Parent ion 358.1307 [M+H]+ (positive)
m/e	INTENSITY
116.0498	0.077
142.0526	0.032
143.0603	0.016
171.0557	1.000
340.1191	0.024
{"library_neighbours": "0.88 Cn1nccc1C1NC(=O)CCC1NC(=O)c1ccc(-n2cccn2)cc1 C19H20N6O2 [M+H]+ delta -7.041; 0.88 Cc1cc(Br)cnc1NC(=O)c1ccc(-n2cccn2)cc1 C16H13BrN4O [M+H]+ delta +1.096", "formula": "C20H15N5O2", "smiles": "O=C(Nc1ccc(Oc2ncccn2)cc1)c1ccn(-c2ccccc2)n1", "instrument": "Bruker timsTOF Pro 2", "collision_energy": "40 eV", "ccs": "197.0"}
